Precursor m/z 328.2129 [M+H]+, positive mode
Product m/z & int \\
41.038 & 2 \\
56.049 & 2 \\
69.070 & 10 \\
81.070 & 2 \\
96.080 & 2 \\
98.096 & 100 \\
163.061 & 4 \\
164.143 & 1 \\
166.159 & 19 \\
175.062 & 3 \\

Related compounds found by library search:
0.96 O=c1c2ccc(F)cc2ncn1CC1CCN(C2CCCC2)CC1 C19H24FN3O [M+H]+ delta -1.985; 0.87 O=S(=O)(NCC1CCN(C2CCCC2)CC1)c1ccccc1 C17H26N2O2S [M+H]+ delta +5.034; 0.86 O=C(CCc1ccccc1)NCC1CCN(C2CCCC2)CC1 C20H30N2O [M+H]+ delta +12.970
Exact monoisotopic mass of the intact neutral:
327.2059
Possible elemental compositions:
C18H25N5O (-0.9 ppm), C10H29N7O3S (+1.1 ppm), C10H27ClFN9 (-1.8 ppm), C15H31F2NO2S (+3.9 ppm), C15H26FN5O2 (-4.4 ppm); 9 CHNOPSFCl formulas within 5 ppm
What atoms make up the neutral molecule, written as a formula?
C18H25N5O
Annotated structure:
O=c1ccc(-n2cccn2)nn1CC1CCN(C2CCCC2)CC1
Identity:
2-[(1-cyclopentylpiperidin-4-yl)methyl]-6-(1H-pyrazol-1-yl)-2,3-dihydropyridazin-3-one
Instrument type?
Orbitrap ID-X
Which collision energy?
NCE 60
